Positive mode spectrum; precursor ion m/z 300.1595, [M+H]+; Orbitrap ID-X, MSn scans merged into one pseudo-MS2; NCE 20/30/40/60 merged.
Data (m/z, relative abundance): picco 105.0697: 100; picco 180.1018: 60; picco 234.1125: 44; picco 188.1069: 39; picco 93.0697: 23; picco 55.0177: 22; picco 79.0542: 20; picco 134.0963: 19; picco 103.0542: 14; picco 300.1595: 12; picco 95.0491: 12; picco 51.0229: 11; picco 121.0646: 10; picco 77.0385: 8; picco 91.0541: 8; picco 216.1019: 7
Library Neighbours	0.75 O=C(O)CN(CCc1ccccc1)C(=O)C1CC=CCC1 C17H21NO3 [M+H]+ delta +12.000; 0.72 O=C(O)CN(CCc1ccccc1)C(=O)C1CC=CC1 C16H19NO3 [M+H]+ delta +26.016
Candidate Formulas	C18H21NO3 (+0.3 ppm), C11H21N7OS (-2.0 ppm), C11H27ClN3O2P (-2.4 ppm), C12H27Cl2N3O (-3.0 ppm); 14 CHNOPSFCl formulas within 5 ppm
Formula	C18H21NO3
Precursor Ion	C18H22NO3+
Fragments	234.1125 C13H16NO3+; 180.1018 C10H14NO2+; 105.0697 C8H9+
Smiles	O=C(O)CN(CCc1ccccc1)C(=O)C1CC2C=CC1C2
Name	2-(1-{bicyclo[2.2.1]hept-5-en-2-yl}-N-(2-phenylethyl)formamido)acetic acid
